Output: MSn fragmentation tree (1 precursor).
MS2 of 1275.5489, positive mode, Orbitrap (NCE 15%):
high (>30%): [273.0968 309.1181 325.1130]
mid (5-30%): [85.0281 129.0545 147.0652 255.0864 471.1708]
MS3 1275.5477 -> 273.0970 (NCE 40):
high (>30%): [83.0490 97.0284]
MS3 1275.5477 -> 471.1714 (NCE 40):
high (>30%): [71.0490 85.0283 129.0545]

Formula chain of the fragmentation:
C56H91O32+ -(C38H60O18)-> C18H31O14+
{"adduct": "[M+H]+", "formula": "C56H90O32", "smiles": "C=C1CC23CCC4C(C)(C(=O)OC5OC(CO)C(O)C(OC6OC(CO)C(O)C(O)C6O)C5OC5OC(C)C(O)C(O)C5O)CCCC4(C)C2CCC1(OC1OC(CO)C(O)C(OC2OC(CO)C(O)C(O)C2O)C1OC1OC(CO)C(O)C(O)C1O)C3", "name": "Rebaudioside n"}
